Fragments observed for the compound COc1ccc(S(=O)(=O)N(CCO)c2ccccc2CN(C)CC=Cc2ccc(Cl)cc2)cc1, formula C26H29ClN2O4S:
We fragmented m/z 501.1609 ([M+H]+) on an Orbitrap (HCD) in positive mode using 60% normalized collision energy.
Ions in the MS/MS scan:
151.0310 | 1.00 C9H8Cl+
116.0620 | 0.63 C9H8+
115.0542 | 0.51 C9H7+
118.0651 | 0.14 C8H8N+
180.0579 | 0.11 C10H11ClN+
148.0758 | 0.08 C9H10NO+
133.0649 | 0.06 C9H9O+
147.0919 | 0.06 C9H11N2+
120.0808 | 0.05 C8H10N+
117.0573 | 0.05 C8H7N+
132.0809 | 0.04 C9H10N+
125.0153 | 0.04 C7H6Cl+
